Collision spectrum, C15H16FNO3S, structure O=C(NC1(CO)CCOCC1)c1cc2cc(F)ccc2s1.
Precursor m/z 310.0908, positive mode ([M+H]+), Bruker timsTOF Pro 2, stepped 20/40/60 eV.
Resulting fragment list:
large, 30-100% at m/z 153.017 [C8H6FS+] 178.997 [C9H4FOS+] 196.023 [C9H7FNOS+].
medium, 5-30% at m/z 97.065 [C6H9O+] 107.030 109.045 [C7H6F+] 151.002 [C8H4FS+] 292.081 [C15H15FNO2S+] 310.091 [C15H17FNO3S+].
CCS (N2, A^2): 169.3
